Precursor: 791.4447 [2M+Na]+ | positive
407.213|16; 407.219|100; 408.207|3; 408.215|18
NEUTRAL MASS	384.2274
FORMULA	C20H28N6O2
PRECURSOR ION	C40H56N12NaO4+
INSTRUMENT	Bruker timsTOF Pro 2
COLLISION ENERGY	60 eV
CCS	277.1
